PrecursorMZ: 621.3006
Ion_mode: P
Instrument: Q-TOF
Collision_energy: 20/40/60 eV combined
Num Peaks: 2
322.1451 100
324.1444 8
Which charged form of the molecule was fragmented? [2M+Na]+. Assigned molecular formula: C15H25NO3S.
